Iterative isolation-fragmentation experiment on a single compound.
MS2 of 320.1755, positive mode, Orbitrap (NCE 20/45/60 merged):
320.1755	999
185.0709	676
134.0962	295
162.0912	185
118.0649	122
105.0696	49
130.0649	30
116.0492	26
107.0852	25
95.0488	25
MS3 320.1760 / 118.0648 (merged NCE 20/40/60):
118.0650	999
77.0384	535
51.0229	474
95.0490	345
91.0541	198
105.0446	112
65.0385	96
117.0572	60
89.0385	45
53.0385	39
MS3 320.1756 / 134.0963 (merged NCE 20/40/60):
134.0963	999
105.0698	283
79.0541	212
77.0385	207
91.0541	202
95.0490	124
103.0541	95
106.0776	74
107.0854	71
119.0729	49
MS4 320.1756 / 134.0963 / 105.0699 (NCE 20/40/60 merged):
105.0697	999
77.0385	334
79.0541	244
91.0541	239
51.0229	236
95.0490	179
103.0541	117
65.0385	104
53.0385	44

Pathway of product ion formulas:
C20H22N3O+, minus C12H14N2O gives C8H8N+
C20H22N3O+, minus C11H10N2O gives C9H12N+, minus CH3N gives C8H9+
Q: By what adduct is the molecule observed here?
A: [M+H]+
Q: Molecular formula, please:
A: C20H21N3O
Q: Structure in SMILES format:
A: c1nn(-c2ccccc2)c(C)c1C(=O)N(C)c1ccc(C)cc1C
